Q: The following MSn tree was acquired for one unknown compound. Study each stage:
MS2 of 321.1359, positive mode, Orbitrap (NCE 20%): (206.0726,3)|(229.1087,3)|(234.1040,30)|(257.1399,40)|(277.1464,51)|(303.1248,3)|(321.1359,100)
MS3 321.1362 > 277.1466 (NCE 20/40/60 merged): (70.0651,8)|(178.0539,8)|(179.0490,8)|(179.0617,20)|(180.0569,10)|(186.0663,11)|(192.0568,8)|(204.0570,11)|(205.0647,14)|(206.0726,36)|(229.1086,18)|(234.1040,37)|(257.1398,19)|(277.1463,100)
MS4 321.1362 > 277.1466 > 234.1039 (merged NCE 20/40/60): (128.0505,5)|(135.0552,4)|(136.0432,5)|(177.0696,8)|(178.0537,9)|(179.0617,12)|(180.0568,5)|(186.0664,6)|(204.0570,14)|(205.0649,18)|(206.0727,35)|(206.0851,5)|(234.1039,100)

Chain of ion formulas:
C15H18FN4O3+ -(CO2)-> C14H18FN4O+ -(C2H5N)-> C12H13FN3O+
Which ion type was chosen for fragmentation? [M+H]+. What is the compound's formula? C15H17FN4O3. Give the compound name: enoxacin. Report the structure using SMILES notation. CCn1cc(C(=O)O)c(=O)c2cc(F)c(N3CCNCC3)nc21.
